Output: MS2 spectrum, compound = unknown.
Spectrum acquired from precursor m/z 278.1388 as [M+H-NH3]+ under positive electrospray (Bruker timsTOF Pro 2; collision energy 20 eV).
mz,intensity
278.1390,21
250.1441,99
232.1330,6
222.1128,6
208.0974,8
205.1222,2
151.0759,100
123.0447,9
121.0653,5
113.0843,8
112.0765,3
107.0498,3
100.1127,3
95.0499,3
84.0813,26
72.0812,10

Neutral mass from [M+H-NH3]+: 278.1388 + 16.0193 = 294.1581 Da.
Formula: C15H22N2O4, +0.4 ppm, RDBE 6 (one of 21 candidates at 10 ppm).
Sub-formulas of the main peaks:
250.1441 C14H20NO3+, loss of carbon monoxide (CO)
208.0974 C11H14NO3+, loss of C4H6O
151.0759 C9H11O2+, loss of C6H9NO2
123.0447 C7H7O2+, loss of C8H13NO2
113.0843 C6H11NO+, loss of C9H9O3
84.0813 C5H10N+, loss of C10H10O4
72.0812 C4H10N+, loss of C11H10O4
Substructures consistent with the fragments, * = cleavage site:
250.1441 *C(C)(C)CNC(=O)COc1ccccc1OCC
208.0974 *CNC(=O)COc1ccccc1OCC
151.0759 *COc1ccccc1OCC
113.0843 *CC(=O)NCC(*)(C)C
The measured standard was 3-[2-(2-ethoxyphenoxy)acetamido]-2,2-dimethylpropanamide (C15H22N2O4), SMILES CC(C)(CNC(=O)COc1ccccc1OCC)C(N)=O.
